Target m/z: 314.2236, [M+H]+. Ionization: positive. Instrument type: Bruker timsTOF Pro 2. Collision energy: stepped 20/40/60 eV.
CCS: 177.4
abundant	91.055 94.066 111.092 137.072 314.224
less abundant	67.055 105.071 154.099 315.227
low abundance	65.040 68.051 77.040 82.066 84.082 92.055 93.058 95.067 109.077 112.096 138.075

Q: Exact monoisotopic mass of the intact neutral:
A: 313.2154
Q: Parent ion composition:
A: C19H28N3O+
Q: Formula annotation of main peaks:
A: 137.072 C7H9N2O+; 111.092 C6H11N2+; 105.071 C8H9+; 94.066 C6H8N+; 91.055 C7H7+
Q: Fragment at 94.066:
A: C6H8N+
Q: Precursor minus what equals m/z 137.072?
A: C12H19N
Q: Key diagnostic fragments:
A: 91.055 = benzyl/tropylium, 84.082 = tetrahydropyridinium (piperidine type), 77.040 = phenyl
Q: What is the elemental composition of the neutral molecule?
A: C19H27N3O
Q: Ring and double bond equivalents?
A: 8
Q: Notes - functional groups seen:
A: nitrile; urea; benzene ring; piperidine
Q: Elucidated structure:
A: CC(C)C(CNC(=O)N1CCC(C#N)CC1)Cc1ccccc1
